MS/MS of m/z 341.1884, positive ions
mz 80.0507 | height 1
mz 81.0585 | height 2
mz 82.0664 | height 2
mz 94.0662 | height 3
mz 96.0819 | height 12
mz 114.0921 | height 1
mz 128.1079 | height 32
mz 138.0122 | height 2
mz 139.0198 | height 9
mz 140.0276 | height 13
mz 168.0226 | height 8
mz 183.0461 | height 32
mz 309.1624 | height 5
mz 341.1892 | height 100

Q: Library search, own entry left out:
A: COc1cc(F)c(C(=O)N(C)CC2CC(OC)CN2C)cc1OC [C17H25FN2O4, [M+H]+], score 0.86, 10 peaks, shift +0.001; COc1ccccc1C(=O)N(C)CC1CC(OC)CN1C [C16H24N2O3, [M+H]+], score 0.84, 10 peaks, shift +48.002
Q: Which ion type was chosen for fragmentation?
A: [M+H]+
Q: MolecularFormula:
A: C17H25FN2O4
Q: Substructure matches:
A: amide, methoxy, tertiary amine, benzene ring, pyrrolidine, aryl fluoride
Q: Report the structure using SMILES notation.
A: COc1ccc(F)c(C(=O)N(C)CC2CC(OC)CN2C)c1OC
Q: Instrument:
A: Bruker timsTOF Pro 2
Q: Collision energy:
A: stepped 20/40/60 eV
